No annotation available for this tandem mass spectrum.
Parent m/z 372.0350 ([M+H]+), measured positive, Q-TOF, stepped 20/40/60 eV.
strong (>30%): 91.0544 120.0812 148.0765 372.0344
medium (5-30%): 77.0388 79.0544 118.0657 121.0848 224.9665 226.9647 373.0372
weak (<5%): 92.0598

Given [M+H]+, one obtains M = 372.0350 - 1.0073 = 371.0277 Da.
Elemental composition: C17H14BrN3O2, +2.1 ppm, RDBE 12.
Explaining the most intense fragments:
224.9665 C8H6BrN2O+, loss of C9H9NO
148.0765 C9H10NO+, loss of C8H5BrN2O
120.0812 C8H10N+, loss of C9H5BrN2O2
91.0544 C7H7+, loss of C10H8BrN3O2
77.0388 C6H5+, loss of C11H10BrN3O2; phenyl
Observed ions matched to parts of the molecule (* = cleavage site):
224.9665 *n1cnc2ccc(Br)cc2c1=O
148.0765 *CC(=O)N(C)c1ccccc1
77.0388 *c1ccccc1
On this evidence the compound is 2-(6-bromo-4-oxo-3,4-dihydroquinazolin-3-yl)-N-methyl-N-phenylacetamide (C17H14BrN3O2), SMILES C(=O)(Cn1cnc2ccc(Br)cc2c1=O)N(C)c1ccccc1.
